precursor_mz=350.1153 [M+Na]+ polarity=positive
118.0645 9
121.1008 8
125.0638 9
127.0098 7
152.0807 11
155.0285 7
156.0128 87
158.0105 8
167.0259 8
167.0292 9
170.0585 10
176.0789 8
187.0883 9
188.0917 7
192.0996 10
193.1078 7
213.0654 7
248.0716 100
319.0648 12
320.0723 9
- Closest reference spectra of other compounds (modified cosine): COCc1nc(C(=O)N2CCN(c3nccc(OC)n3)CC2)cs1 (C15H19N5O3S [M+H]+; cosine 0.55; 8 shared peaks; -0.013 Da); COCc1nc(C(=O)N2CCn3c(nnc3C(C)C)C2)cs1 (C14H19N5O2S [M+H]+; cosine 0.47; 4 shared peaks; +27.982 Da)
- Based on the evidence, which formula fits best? C14H21N3O4S
- Ion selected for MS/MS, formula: C14H21N3NaO4S+
- What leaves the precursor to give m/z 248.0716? C3H6N2O2
- What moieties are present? amide; imide; sulfone; aniline nitrogen; urea; benzene ring
- Resolved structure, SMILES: CNC(=O)NC(=O)CNc1cccc(CS(=O)(=O)C(C)C)c1
- Which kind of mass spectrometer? Bruker timsTOF Pro 2
- Energy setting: 40 eV
- CCS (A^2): 173.5
